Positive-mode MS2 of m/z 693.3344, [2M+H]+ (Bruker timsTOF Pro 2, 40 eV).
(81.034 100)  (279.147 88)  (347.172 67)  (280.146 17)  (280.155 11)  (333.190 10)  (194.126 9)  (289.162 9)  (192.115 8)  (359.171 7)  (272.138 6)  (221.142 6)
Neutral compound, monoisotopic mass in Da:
346.1641
Formula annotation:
C17H22N4O4
Product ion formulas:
347.172 C17H23N4O4+, 279.147 C13H19N4O3+, 192.115 C10H14N3O+, 81.034 C5H5O+
Top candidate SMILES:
Cn1c(C2C(C3CC3)CCN2C(=O)COCc2ccco2)n[nH]c1=O
